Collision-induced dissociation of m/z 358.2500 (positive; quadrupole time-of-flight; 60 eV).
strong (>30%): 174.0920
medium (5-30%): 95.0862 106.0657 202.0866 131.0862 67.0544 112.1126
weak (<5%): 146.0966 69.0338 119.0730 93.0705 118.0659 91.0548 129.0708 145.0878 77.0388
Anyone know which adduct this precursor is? [M+H]+
Empirical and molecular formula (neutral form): C21H31N3O2
What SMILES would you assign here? CN(C)C1(CNC(=O)Cc2ccc(N3CCCC3=O)cc2)CCCCC1
